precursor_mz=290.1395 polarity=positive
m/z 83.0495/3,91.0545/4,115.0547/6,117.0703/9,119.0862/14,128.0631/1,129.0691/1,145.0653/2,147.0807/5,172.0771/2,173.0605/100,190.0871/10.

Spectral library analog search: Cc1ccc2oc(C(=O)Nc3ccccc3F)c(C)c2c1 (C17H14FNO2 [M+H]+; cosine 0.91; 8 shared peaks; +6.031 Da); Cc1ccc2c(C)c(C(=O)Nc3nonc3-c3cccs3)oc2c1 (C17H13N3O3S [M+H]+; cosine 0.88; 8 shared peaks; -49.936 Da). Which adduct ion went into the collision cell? [M+H]+. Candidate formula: C16H19NO4. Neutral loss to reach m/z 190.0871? C5H8O2. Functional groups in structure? amide, alcohol, benzene ring, furan. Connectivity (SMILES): Cc1c(C(=O)NC2CC(O)C(O)C2)oc2c(C)cccc12. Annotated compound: N-[(1R,3R,4S)-3,4-dihydroxycyclopentyl]-3,7-dimethyl-1-benzofuran-2-carboxamide. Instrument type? Bruker timsTOF Pro 2. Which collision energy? 40 eV. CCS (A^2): 171.7.
